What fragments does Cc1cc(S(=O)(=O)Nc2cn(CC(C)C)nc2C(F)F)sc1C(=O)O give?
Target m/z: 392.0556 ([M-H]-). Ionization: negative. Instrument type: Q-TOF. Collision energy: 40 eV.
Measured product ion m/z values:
70.996 (999) 97.012 (370)(C5H5S-)
160.974 (697)(C5H5O2S2-) 168.094 (842)(C8H11FN3-)
188.101 (787)(C8H12F2N3-) 276.062 (397)
284.105 (499) 348.066 (496)(C13H16F2N3O2S2-)
Ion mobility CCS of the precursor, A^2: 184.9
